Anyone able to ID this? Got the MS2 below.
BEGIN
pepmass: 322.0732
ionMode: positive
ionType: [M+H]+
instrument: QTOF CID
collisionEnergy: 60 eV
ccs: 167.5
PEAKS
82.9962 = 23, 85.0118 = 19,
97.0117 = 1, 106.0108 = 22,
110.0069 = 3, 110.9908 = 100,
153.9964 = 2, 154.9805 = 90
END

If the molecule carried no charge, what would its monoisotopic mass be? 321.0646. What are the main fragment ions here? 154.9805 C6H3O3S+; 106.0108 C3H2F2NO+. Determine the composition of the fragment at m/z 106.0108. C3H2F2NO+. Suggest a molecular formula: C13H14F3NO3S. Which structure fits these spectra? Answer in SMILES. O=C(O)c1ccc(C(=O)N(CC2CCC2)CC(F)(F)F)s1.
